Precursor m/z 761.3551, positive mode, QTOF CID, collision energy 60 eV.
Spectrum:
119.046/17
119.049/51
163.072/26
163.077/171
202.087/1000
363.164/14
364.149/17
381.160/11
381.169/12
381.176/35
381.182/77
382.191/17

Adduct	[2M+H]+
Formula	C22H24N2O4
Smiles	c1c(CN2CCCC2=O)cccc1C(=O)NCCc1ccc2c(c1)OCCO2
